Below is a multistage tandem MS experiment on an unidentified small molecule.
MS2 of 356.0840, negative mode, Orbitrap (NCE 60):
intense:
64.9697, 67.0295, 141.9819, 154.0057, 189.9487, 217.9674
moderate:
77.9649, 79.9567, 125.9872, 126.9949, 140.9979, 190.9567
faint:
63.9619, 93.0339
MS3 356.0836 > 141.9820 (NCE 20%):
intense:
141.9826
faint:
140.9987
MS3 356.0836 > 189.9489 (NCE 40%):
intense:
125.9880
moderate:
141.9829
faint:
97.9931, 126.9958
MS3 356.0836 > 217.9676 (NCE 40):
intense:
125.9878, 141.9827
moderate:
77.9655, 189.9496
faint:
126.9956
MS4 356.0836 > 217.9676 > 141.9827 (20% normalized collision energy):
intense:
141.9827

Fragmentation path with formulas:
C15H19ClN3O3S- -(C8H14N2)-> C7H5ClNO3S-
{"adduct": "[M-H]-", "formula": "C15H20ClN3O3S", "smiles": "CCCOc1cc(S(=O)(=O)NCCCn2ccnc2)ccc1Cl"}
